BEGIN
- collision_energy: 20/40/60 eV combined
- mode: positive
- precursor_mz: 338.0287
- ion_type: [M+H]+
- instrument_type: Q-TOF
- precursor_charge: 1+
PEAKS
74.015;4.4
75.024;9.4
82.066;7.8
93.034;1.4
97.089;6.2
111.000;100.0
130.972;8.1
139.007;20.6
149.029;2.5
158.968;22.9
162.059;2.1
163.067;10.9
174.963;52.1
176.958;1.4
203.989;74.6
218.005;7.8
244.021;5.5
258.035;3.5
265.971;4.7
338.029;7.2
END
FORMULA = C12H16ClNO4S2
SMILES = CC1(C)CS(=O)(=O)CCN1S(=O)(=O)c1ccccc1Cl
